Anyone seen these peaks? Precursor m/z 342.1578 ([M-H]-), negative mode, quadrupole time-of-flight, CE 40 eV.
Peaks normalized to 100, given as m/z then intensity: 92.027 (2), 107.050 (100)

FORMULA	C17H21N5O3
GROUPS	benzene ring; imidazole; pyrimidine
SMILES	Cc1cccc(OCCNc2nc3c(c(=O)n(C)c(=O)n3C)n2C)c1
